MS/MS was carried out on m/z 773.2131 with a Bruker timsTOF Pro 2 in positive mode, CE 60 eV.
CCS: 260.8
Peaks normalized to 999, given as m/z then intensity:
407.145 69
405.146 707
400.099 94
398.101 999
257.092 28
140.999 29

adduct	[2M+Na]+
formula	C17H20F3NO3S
smiles	CCN(C(=O)C1CC1c1ccccc1C(F)(F)F)C1CCS(=O)(=O)C1
